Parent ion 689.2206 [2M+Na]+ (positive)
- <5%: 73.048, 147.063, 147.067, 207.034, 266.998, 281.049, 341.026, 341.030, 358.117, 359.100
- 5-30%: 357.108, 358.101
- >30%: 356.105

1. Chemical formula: C16H19N3O3S
2. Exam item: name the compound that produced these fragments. N-(2-methanesulfonyl-1,2,3,4-tetrahydroisoquinolin-5-yl)-1-methyl-1H-pyrrole-2-carboxamide
3. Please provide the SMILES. Cn1cccc1C(=O)Nc1cccc2c1CCN(S(C)(=O)=O)C2
4. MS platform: Bruker timsTOF Pro 2
5. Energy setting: 60 eV
6. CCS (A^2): 238.5
